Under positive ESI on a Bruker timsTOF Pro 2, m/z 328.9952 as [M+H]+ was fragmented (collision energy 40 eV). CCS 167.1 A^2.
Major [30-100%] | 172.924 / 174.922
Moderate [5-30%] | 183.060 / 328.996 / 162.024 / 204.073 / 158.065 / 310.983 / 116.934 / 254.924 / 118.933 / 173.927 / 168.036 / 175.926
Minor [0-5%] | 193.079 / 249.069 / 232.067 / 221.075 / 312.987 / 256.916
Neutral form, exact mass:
327.9881
Write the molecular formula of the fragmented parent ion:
C12H14BrN2O2S+
Loss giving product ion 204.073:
CH2BrO2
Formula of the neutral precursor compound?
C12H13BrN2O2S
IHD?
7
Give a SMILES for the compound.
CC(C)(C)c1csc(NC(=O)c2ccc(Br)o2)n1
